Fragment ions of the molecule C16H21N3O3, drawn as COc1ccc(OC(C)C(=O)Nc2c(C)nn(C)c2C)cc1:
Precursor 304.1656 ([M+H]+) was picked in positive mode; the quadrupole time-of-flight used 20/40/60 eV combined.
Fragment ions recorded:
84.0684 13
107.0608 5 C6H7N2+
110.0740 5
124.0874 34 C6H10N3+
125.0950 34 C8H13O+
152.0825 41 C7H10N3O+
152.1191 9 C8H14N3+
166.0982 16 C8H12N3O+
180.1139 15 C9H14N3O+
181.1213 100
304.1662 99 C16H22N3O3+
